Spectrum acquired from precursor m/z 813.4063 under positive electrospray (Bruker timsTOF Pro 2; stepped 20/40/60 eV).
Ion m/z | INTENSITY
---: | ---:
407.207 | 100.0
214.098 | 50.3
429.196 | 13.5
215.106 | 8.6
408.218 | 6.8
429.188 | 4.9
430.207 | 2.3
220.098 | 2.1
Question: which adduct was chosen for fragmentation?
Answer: [2M+H]+
Question: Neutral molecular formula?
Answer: C23H26N4O3
Question: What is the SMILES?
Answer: COc1cc2c(cc1OC)CN(C(=O)c1cnn(-c3ccccn3)c1C(C)C)CC2
